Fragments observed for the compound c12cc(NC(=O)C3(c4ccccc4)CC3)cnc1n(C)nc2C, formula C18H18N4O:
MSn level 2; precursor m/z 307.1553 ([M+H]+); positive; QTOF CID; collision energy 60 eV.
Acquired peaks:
115.055 ... 100, 91.055 ... 48, 117.071 ... 42, 120.056 ... 20, 119.025 ... 18, 134.072 ... 17, 93.045 ... 16, 148.075 ... 15
CCS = 178.8
